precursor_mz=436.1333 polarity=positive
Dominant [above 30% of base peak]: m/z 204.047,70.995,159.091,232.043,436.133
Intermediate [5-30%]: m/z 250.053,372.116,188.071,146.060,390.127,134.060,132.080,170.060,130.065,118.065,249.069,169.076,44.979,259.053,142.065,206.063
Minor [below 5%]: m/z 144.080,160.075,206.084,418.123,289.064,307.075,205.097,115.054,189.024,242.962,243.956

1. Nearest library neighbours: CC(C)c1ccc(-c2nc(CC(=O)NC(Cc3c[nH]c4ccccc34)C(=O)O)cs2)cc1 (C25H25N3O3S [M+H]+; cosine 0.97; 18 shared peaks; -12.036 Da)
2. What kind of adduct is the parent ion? [M+H]+
3. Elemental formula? C23H21N3O4S
4. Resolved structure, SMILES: COc1cccc(-c2nc(CC(=O)NC(Cc3c[nH]c4ccccc34)C(=O)O)cs2)c1
5. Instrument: Orbitrap ID-X
6. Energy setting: NCE 20/30/60 merged
